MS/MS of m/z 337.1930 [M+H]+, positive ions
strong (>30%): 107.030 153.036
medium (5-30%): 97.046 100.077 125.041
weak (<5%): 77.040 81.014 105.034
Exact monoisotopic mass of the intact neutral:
336.1849
Formulas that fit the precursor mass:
C18H25FN2O3 (+2.4 ppm), C11H28N8S2 (-6.3 ppm), C18H28ClF3 (+7.6 ppm); 33 CHNOPSFCl formulas within 10 ppm
Predicted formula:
C18H25FN2O3
Assign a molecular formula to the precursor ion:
C18H26FN2O3+
Write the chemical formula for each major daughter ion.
153.036 C8H6FO2+; 125.041 C7H6FO+; 107.030 C7H4F+; 100.077 C5H10NO+; 97.046 C6H6F+
Hallmark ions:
100.077 = methylene-morpholinium
SMILES:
O=C(c1ccc(CO)c(F)c1)N1CCCC(CN2CCOCC2)C1
What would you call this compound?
(2-fluoro-4-{3-[(morpholin-4-yl)methyl]piperidine-1-carbonyl}phenyl)methanol
Which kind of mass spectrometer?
Bruker timsTOF Pro 2
CE:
60 eV
CCS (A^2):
180.5
